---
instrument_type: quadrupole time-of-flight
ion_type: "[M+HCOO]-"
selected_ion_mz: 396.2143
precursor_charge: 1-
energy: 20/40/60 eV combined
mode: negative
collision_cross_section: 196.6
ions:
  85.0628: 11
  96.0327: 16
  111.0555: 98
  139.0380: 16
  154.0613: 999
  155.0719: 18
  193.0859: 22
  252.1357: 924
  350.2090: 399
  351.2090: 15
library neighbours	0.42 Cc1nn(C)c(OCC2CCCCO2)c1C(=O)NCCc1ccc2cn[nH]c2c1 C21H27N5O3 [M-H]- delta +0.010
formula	C18H29N3O4
fragments	350.2090 C18H28N3O4-, 252.1357 C12H18N3O3-, 154.0613 C6H8N3O2-, 111.0555 C5H7N2O-
smiles	Cc1nn(C)c(OCC2CCCCO2)c1C(=O)NCCC1(O)CCC1
